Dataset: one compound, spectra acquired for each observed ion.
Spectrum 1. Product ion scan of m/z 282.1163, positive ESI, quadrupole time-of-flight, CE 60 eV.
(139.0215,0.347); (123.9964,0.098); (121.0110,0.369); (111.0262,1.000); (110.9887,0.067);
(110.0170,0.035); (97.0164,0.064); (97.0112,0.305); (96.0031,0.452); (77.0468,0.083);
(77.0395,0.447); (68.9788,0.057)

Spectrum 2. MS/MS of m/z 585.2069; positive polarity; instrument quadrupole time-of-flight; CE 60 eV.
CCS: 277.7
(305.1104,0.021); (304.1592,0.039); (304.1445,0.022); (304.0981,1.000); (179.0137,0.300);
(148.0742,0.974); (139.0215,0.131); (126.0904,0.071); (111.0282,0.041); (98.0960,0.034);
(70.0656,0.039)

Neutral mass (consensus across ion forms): 281.1090 from 282.1163 as [M+H]+; 281.1088 from 585.2069 as [2M+Na]+
What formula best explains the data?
C14H19NO3S
List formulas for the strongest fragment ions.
from the [M+H]+ precursor, 139.0215 C7H7OS+; 121.0110 C7H5S+; 111.0262 C6H7S+; 96.0031 C5H4S+; 77.0395 C6H5+
Propose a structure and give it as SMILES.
CCc1ccsc1C(=O)N(CC(C)C(=O)O)C1CC1
